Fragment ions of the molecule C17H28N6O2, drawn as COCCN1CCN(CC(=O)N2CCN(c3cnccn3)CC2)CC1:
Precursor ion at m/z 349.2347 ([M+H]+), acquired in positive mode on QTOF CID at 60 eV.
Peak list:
>30%: 97.0764 / 98.0842. 5-30%: 70.0656 / 82.0655 / 83.0609 / 114.0917 / 142.1108 / 157.1340. <5%: 68.0500 / 84.0807 / 100.0764 / 112.0995 / 125.1074.
Ion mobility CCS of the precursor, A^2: 188.1
